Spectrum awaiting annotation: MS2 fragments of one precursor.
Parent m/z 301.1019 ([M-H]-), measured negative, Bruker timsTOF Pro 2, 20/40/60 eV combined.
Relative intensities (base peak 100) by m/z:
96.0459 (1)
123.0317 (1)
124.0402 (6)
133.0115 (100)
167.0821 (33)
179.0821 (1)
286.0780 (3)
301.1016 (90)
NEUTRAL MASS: 302.1089
PRECURSOR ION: C16H17N2O2S-
NEUTRAL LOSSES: CH3 (a methyl radical) to 286.0780
FORMULA: C16H18N2O2S
RDBE: 9
GROUPS: amide, lactam, benzene ring, thiophene
SMILES: CC(NC(=O)C1CCNC(=O)C1)c1cc2ccccc2s1
